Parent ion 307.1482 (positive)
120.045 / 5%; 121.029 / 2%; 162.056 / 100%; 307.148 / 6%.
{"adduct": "[M+H]+", "neutral_mass": "306.1402", "candidate_formulas": "C16H22N2O2S (+2.4 ppm), C15H24ClFO3 (+3.7 ppm), C11H23ClN6S (+5.2 ppm); 32 CHNOPSFCl formulas within 10 ppm", "formula": "C16H22N2O2S", "fragments": "162.056 C9H8NO2+, 120.045 C7H6NO+", "smiles": "c1(C(=O)NC2CCCCC2SC)ccc(NC(C)=O)cc1", "name": "4-acetamido-N-[2-(methylsulfanyl)cyclohexyl]benzamide", "instrument": "Bruker timsTOF Pro 2", "collision_energy": "20 eV", "ccs": "176.3"}
